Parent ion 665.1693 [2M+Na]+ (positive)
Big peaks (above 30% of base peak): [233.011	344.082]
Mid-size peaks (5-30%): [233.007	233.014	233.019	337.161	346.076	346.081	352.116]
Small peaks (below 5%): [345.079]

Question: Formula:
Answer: C13H15N5O3S
Question: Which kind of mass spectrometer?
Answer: Bruker timsTOF Pro 2
Question: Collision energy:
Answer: stepped 20/40/60 eV
Question: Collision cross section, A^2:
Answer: 248.2
